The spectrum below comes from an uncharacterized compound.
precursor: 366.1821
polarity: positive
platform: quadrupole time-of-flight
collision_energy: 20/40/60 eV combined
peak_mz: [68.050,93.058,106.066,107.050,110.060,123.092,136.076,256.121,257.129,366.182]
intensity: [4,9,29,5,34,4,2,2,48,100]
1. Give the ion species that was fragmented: [M+H]+
2. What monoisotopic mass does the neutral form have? 365.1739
3. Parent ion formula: C21H24N3O3+
4. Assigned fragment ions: 257.129 C15H17N2O2+; 110.060 C6H8NO+; 107.050 C7H7O+; 106.066 C7H8N+; 93.058 C6H7N+
5. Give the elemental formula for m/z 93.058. C6H7N+
6. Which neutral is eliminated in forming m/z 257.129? C6H7NO
7. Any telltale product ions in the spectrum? 107.050 = hydroxybenzyl
8. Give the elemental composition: C21H23N3O3
9. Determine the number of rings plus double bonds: 12
10. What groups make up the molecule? amide; benzene ring; pyridine
11. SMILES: Cc1noc(C)c1COc1ccc(CC(=O)NCCc2cccnc2)cc1
